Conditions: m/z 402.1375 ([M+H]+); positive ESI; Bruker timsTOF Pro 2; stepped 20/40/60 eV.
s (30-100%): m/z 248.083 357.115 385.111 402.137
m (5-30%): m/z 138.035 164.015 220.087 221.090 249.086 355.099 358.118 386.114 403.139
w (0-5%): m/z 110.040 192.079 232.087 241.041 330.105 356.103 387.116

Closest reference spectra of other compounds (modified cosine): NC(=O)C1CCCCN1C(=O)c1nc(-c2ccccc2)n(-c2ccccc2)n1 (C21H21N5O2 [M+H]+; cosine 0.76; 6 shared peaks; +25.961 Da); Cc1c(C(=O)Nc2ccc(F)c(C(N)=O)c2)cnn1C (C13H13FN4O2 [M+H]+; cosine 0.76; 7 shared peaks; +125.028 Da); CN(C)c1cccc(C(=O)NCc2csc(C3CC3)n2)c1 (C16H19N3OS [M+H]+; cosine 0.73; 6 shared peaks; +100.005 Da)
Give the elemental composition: C22H16FN5O2
Assign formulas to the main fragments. 385.111 C22H14FN4O2+, 357.115 C21H14FN4O+, 355.099 C21H12FN4O+
SMILES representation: NC(=O)c1cc(NC(=O)c2cn(-c3ccccc3)nc2-c2cccnc2)ccc1F
